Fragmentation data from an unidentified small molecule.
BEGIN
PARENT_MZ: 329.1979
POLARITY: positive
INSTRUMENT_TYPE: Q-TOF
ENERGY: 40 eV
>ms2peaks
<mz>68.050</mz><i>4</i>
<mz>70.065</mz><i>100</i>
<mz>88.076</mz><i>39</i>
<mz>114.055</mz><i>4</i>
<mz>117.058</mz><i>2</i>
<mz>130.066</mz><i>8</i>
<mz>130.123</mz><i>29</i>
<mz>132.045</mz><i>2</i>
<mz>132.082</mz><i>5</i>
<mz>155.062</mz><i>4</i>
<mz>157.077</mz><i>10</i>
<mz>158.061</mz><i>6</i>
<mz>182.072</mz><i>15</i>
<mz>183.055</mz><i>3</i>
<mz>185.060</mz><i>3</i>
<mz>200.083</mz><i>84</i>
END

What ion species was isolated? [M+H]+
Molecular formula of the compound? C18H24N4O2
Proposed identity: (3R)-N-(1-methyl-4-phenyl-1H-pyrazol-3-yl)-3-(propan-2-yloxy)pyrrolidine-1-carboxamide
Which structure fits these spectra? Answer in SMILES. CC(C)OC1CCN(C(=O)Nc2nn(C)cc2-c2ccccc2)C1
